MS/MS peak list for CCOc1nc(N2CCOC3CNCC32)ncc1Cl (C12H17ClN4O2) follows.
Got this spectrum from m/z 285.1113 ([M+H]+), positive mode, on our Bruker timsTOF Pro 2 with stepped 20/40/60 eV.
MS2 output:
- abundant: 257.0803 / 285.1118
- less abundant: 128.9855 / 170.0120 / 172.0275 / 196.0276 / 214.0388 / 240.0541
- low abundance: 68.0502 / 100.9908 / 103.9906 / 130.0058 / 155.0011 / 169.0043 / 184.0277 / 190.0383 / 198.0436 / 210.0435 / 213.0546 / 228.0539
